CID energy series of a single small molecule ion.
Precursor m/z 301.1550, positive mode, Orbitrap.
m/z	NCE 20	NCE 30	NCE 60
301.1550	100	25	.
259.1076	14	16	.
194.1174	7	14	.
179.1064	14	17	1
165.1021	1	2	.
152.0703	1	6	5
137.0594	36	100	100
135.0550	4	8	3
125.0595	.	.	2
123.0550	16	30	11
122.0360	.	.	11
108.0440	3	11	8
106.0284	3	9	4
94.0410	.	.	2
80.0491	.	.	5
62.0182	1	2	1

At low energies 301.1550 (C17H21N2O3+) dominates the spectrum; 137.0594 (C8H9O2+) does so at high energies.
1. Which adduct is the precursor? [M+H]+
2. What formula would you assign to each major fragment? 259.1076 C14H15N2O3+, 194.1174 C11H16NO2+, 179.1064 C11H15O2+, 137.0594 C8H9O2+, 123.0550 C6H7N2O+, 122.0360 C7H6O2+, 108.0440 C6H6NO+
3. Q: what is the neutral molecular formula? C17H20N2O3
4. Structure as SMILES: CCCOc1ccc(CNC(=O)c2cccnc2)cc1OC
